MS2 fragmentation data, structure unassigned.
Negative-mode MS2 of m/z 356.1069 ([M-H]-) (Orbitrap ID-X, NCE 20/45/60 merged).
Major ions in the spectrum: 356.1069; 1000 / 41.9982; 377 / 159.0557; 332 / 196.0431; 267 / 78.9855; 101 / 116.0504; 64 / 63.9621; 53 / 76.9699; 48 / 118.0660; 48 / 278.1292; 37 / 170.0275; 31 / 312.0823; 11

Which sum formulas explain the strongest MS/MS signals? 196.0431 C9H10NO2S-, 159.0557 C9H7N2O-, 41.9982 CNO-. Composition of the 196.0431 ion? C9H10NO2S-. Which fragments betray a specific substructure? 41.9982 = cyanate. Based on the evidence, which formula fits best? C18H19N3O3S. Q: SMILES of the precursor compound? CC(NC(=O)c1cccc(CC#N)c1)c1ccccc1NS(C)(=O)=O.
